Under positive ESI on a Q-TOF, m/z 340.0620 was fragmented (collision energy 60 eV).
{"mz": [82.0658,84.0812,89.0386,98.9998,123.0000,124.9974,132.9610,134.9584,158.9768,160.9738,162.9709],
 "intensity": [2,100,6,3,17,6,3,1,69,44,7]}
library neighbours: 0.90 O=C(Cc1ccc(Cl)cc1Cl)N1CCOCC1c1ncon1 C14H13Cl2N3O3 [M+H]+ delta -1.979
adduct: [M+H]+
neutral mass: 339.0541
formula: C15H15Cl2N3O2
fragments: 158.9768 C7H5Cl2+, 123.0000 C7H4Cl+, 84.0812 C5H10N+
smiles: Clc1c(Cl)cccc1CC(=O)N1CCCCC1c1ncon1
